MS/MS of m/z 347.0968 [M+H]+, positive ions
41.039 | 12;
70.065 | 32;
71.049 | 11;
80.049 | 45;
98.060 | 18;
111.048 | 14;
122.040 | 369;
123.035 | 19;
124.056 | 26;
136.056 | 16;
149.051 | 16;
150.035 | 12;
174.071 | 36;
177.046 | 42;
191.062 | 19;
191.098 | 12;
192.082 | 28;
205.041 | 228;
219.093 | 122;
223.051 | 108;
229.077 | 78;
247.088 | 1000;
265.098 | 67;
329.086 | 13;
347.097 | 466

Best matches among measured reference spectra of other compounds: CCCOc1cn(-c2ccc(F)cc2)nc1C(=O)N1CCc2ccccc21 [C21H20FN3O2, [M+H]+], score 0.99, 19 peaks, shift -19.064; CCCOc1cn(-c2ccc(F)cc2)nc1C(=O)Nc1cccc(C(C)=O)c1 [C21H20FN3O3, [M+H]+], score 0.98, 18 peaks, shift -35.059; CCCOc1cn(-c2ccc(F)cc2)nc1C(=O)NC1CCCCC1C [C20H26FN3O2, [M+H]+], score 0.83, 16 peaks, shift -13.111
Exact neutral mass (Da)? 346.0900
Q: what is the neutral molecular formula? C16H15FN4O2S
Formula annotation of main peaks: 247.088 C13H12FN2O2+, 219.093 C12H12FN2O+, 205.041 C10H6FN2O2+
Resolved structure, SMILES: CCCOc1cn(-c2ccc(F)cc2)nc1C(=O)Nc1nccs1
Which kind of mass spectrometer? Orbitrap ID-X
Energy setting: stepped or merged NCE 20/30/60
